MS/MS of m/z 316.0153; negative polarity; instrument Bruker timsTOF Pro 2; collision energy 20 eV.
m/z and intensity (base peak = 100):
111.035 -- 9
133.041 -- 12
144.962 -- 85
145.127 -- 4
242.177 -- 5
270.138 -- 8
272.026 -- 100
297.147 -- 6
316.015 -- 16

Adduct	[M-H]-
Neutral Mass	317.0222
Formula	C13H13Cl2NO4
Smiles	O=C(O)CC1COCCN1C(=O)c1cccc(Cl)c1Cl
